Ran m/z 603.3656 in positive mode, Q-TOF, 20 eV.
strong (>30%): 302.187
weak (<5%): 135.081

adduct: [2M+H]+
neutral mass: 301.1790
precursor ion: C34H47N6O4+
fragments: 302.187 C17H24N3O2+
formula: C17H23N3O2
rdbe: 8
groups: methoxy, benzene ring
smiles: COc1cc(CNc2nnc(CC3CCCC3)o2)ccc1C
